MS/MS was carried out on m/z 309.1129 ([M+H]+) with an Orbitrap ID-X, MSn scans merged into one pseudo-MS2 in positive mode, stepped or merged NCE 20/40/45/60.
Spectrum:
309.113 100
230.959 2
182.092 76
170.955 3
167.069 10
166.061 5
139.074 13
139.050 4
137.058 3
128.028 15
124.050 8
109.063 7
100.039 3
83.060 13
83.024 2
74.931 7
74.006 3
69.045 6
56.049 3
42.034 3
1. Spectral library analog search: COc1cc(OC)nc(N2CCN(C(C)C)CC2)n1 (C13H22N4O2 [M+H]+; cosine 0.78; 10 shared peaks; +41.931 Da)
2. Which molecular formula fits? C12H16N6O2S
3. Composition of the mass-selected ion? C12H17N6O2S+
4. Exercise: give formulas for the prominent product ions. 182.092 C8H12N3O2+; 167.069 C7H9N3O2+; 166.061 C7H8N3O2+; 139.074 C6H9N3O+; 128.028 C4H6N3S+; 124.050 C5H6N3O+; 109.063 C5H7N3+; 83.060 C4H7N2+
5. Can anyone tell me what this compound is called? 4,6-dimethoxy-2-[4-(1,2,5-thiadiazol-3-yl)piperazin-1-yl]pyrimidine
6. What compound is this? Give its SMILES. n1sncc1N1CCN(c2nc(OC)cc(OC)n2)CC1
